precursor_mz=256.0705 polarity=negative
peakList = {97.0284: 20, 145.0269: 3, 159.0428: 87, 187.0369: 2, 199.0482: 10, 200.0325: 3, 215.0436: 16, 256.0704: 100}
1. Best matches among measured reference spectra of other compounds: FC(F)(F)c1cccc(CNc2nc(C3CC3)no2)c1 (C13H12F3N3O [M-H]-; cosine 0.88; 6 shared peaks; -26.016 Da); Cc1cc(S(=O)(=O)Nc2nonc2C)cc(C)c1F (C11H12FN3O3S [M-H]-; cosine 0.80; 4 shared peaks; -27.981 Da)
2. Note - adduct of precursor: [M-H]-
3. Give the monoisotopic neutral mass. 257.0776
4. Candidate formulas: C11H10F3N3O (+0.7 ppm), C8H17ClFN3OS (+5.0 ppm), C7H17FN3O2PS (+5.7 ppm), C10H15ClF3NO (-6.4 ppm), C13H11N3O3 (-8.8 ppm); 22 CHNOPSFCl formulas within 10 ppm
5. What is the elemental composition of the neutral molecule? C11H10F3N3O
6. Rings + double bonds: 7
7. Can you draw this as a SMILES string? Cc1noc(NCc2cccc(C(F)(F)F)c2)n1
8. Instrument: Bruker timsTOF Pro 2
9. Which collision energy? 20 eV
10. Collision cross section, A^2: 154.6
